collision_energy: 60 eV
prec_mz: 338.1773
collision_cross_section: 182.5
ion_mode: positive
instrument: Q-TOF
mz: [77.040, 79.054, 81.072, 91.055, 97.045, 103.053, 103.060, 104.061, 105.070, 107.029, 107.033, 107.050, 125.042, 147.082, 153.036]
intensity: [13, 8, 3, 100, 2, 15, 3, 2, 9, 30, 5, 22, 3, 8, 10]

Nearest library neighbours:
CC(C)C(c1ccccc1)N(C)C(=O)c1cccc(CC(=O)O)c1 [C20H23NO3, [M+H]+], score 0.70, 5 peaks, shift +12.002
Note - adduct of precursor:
[M+H]+
Neutral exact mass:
337.1689
Formula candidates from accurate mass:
C11H21F6N5 (-0.3 ppm), C18H24FNO4 (+3.2 ppm), C16H26F3NOS (+3.9 ppm), C13H22F3N5O2 (-7.5 ppm), C15H26ClF2N3O (-9.6 ppm); 33 CHNOPSFCl formulas within 10 ppm
Elemental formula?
C18H24FNO4
Q: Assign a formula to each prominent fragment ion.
153.036 C8H6FO2+; 107.029 C7H4F+; 105.070 C8H9+; 103.053 C8H7+; 91.055 C7H7+; 81.072 C6H9+; 79.054 C6H7+
Substructure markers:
91.055 = benzyl/tropylium
Predicted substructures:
amide; alcohol; benzene ring; aryl fluoride
Propose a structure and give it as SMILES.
CCOC1CC(NC(=O)c2ccc(CO)c(F)c2)C12CCOCC2
